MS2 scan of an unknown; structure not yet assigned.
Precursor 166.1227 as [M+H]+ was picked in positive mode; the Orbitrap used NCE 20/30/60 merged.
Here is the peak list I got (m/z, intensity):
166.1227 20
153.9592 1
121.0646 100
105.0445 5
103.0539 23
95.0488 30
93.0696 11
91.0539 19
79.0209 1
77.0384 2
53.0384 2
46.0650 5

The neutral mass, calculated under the [M+H]+ assumption, is 166.1227 - 1.0073 = 165.1154 Da.
Which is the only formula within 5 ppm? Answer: C10H15NO (+0.4 ppm, RDBE 4).
Diagnostic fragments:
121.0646 C8H9O+, loss of dimethylamine or ethylamine (C2H7N)
103.0539 C8H7+, loss of C2H9NO
95.0488 C6H7O+, loss of C4H9N
93.0696 C7H9+, loss of C3H7NO
91.0539 C7H7+, loss of C3H9NO; benzyl/tropylium
Chemical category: Benzenoids > Benzene and substituted derivatives > Phenethylamines
The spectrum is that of Hordenine, C10H15NO, SMILES CN(C)CCc1ccc(O)cc1.
